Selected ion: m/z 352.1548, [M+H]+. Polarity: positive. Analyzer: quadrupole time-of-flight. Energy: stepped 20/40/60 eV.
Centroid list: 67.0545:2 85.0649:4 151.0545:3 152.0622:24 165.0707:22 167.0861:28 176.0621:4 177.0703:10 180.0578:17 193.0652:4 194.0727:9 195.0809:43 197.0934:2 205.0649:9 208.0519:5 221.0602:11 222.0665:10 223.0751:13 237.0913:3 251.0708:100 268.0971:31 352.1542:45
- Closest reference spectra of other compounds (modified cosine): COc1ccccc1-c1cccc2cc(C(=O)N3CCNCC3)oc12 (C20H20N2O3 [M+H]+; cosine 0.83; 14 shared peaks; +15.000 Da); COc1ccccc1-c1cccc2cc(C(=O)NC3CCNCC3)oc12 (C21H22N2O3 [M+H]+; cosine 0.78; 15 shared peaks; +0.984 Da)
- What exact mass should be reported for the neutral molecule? 351.1471
- Formulas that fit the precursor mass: C21H21NO4 (+1.3 ppm), C21H22ClN3 (-7.7 ppm), C10H22F4N5O2P (+8.0 ppm), C18H25NO4S (-8.3 ppm); 58 CHNOPSFCl formulas within 10 ppm
- MolecularFormula: C21H21NO4
- Looking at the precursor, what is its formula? C21H22NO4+
- For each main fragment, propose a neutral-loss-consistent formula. 268.0971 C16H14NO3+, 251.0708 C16H11O3+, 223.0751 C15H11O2+, 221.0602 C15H9O2+, 195.0809 C14H11O+, 180.0578 C13H8O+, 167.0861 C13H11+, 165.0707 C13H9+
- RDB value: 12
- What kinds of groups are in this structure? amide; methoxy; benzene ring; furan
- Name: 7-(2-methoxyphenyl)-N-(oxan-4-yl)-1-benzofuran-2-carboxamide
- Candidate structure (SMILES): c1cccc(OC)c1-c1cccc2cc(C(=O)NC3CCOCC3)oc12
